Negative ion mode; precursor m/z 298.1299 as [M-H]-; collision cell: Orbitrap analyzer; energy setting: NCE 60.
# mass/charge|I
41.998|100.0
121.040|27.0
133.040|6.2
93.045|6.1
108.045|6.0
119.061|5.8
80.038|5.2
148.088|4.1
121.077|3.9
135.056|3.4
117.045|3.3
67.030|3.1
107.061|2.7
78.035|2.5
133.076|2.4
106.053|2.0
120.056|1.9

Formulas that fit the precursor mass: C15H25NOS2 (-1.9 ppm), C8H22FN7S2 (+3.2 ppm), C15H17N5O2 (-3.5 ppm), C8H22N5O5P (+4.4 ppm), C13H16F3N5 (+4.7 ppm); 13 CHNOPSFCl formulas within 5 ppm. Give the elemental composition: C15H17N5O2. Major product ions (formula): 133.040 C7H5N2O-, 121.040 C6H5N2O-, 41.998 CNO-. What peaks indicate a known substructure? 41.998 = cyanate. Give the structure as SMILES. O=C(c1ccc(C(N)=O)nc1)N1CCCC(c2ncc[nH]2)C1. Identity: 5-[3-(1H-imidazol-2-yl)piperidine-1-carbonyl]pyridine-2-carboxamide.
